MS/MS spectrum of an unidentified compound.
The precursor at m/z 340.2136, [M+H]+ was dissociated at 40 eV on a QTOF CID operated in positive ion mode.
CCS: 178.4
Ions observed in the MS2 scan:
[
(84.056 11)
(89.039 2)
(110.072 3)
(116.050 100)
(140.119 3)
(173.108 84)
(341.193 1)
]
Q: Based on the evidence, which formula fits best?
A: C19H25N5O
Q: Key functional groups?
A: amide, tertiary amine, nitrile, benzene ring, pyrazole
Q: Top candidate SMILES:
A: CCC(C)n1nccc1NC(=O)C(C)N(C)Cc1cccc(C#N)c1
